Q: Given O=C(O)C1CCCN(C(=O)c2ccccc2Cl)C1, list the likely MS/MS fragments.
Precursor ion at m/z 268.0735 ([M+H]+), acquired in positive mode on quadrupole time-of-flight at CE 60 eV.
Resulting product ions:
74.015=7 <C6H2+>, 75.023=16 <C6H3+>, 111.000=100 <C6H4Cl+>, 138.997=31
